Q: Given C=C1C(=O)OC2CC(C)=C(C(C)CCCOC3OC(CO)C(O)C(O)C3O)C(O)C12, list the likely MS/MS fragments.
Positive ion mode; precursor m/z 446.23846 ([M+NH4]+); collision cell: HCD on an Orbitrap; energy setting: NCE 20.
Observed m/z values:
Strong | 267.15949 [C15H23O4+],231.13850 [C15H19O2+],249.14899 [C15H21O3+],185.13287 [C14H17+]
Medium | 213.12797 [C15H17O+],203.14340 [C14H19O+],175.07575 [C11H11O2+],85.06480 [C5H9O+]
Weak | 189.09134 [C12H13O2+],195.11717 [C15H15+],221.15446 [C14H21O2+],157.10155 [C12H13+]
